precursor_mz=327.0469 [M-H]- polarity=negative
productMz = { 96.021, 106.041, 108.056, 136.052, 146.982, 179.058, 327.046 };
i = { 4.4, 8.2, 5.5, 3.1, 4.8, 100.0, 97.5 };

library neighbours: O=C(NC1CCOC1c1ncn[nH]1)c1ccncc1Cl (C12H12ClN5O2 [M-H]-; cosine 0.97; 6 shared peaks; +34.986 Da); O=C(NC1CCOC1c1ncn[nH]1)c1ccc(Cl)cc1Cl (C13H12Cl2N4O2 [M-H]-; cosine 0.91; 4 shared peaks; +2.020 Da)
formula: C13H11ClF2N4O2
fragments: 179.058 C7H7N4O2-, 146.982 C6H2ClF2-, 136.052 C6H6N3O-, 108.056 C5H6N3-, 106.041 C5H4N3-, 96.021 C3H2N3O-
smiles: O=C(NC1CCOC1c1ncn[nH]1)c1cc(F)c(F)cc1Cl
instrument: Bruker timsTOF Pro 2
collision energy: 20/40/60 eV combined
ccs: 170.9
